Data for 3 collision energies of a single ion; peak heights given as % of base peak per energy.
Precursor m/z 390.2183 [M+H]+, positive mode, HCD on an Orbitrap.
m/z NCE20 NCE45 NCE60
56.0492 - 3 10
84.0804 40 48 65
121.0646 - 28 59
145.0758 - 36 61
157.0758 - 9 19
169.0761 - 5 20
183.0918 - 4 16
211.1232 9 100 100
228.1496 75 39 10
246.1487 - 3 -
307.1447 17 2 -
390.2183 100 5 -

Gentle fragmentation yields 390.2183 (C24H28N3O2+) as the main ion, while stronger fragmentation makes 211.1232 (C14H15N2+) the main ion.
fragments	307.1447 C19H19N2O2+, 228.1496 C14H18N3+, 211.1232 C14H15N2+, 183.0918 C12H11N2+, 169.0761 C11H9N2+, 157.0758 C10H9N2+, 145.0758 C9H9N2+, 121.0646 C8H9O+
formula	C24H27N3O2
name	R-IMPP
smiles	COc1ccc(CCC(=O)N(c2nccc3ccccc23)C2CCCNC2)cc1
